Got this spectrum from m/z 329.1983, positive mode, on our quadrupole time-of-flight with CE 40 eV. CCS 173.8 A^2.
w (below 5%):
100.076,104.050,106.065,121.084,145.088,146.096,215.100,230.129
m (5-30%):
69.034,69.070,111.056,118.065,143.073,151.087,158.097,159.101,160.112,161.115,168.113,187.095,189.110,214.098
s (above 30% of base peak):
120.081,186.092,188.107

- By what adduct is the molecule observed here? [M+H]+
- Best-fit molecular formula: C18H24N4O2
- Translate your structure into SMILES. CC(=O)NC(C)(C)c1noc(C2CCN(c3ccccc3)C2C)n1
